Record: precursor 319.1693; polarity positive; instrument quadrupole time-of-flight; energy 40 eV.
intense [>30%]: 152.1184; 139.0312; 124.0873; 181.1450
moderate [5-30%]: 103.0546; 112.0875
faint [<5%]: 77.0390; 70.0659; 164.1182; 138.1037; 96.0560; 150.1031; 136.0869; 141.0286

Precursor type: [M+H]+. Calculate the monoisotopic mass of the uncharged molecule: 318.1611. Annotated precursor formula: C17H24ClN4+. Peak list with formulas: 181.1450 C9H17N4+; 152.1184 C8H14N3+; 139.0312 C8H8Cl+; 124.0873 C6H10N3+; 103.0546 C8H7+. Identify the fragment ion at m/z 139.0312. C8H8Cl+. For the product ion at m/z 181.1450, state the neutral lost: C8H7Cl. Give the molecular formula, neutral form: C17H23ClN4. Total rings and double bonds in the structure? 8. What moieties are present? tertiary amine, benzene ring, piperidine, aryl chloride. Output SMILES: CCn1cnnc1C1CCCN(C(C)c2cccc(Cl)c2)C1.
